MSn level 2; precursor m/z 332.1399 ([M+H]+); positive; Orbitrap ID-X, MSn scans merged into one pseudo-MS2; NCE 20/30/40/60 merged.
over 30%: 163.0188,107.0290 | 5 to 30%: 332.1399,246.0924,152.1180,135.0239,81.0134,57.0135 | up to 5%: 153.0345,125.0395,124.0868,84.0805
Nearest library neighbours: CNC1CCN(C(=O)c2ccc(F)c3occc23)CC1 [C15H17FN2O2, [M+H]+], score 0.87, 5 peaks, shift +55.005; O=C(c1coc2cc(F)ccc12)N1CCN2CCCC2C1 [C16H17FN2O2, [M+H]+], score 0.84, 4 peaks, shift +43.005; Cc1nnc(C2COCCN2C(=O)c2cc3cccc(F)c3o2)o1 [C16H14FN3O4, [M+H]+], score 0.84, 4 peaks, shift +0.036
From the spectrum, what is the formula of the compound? C17H18FN3O3
What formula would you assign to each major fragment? 246.0924 C14H13FNO2+, 163.0188 C9H4FO2+, 152.1180 C8H14N3+, 135.0239 C8H4FO+, 107.0290 C7H4F+
Substructures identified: amide, urea, benzene ring, piperidine, furan, aryl fluoride
Putative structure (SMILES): O=C(c1cc(F)cc2ccoc12)N1CCC(N2CCNC2=O)CC1
